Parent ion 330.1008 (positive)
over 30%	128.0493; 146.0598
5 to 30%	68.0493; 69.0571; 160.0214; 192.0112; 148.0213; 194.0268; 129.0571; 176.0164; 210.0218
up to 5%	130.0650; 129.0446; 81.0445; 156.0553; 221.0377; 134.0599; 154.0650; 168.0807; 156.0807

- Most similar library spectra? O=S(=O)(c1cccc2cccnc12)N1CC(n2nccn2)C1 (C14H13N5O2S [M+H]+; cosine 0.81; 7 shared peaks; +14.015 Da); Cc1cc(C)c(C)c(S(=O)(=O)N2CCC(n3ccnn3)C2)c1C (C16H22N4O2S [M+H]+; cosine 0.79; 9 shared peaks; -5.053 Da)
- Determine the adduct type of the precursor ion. [M+H]+
- What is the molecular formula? C15H15N5O2S
- Deduce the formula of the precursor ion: C15H16N5O2S+
- What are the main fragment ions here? 128.0493 C9H6N+, 69.0571 C4H7N+, 68.0493 C4H6N+
- What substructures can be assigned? sulfonamide; benzene ring; pyridine; pyrrolidine
- Suggested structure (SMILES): O=S(=O)(c1cccc2cccnc12)N1CCC(n2ccnn2)C1
- Instrument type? Orbitrap ID-X
- CE: NCE 60
